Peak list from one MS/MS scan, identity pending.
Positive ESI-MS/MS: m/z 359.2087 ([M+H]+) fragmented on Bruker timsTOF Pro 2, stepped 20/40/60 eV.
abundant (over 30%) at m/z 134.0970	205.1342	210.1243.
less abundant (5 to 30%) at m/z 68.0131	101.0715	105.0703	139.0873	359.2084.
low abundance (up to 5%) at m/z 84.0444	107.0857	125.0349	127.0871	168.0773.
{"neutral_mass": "358.2005", "fragments": "210.1243 C10H16N3O2+, 205.1342 C12H17N2O+, 139.0873 C7H11N2O+, 134.0970 C9H12N+, 125.0349 C5H5N2O2+, 105.0703 C8H9+, 101.0715 C4H9N2O+, 68.0131 C3H2NO+", "formula": "C19H26N4O3", "rdbe": "9", "groups": "amide; tertiary amine; benzene ring", "smiles": "Cc1cccc(NC(=O)CN(C)CC(=O)Nc2cc(C(C)C)no2)c1C"}
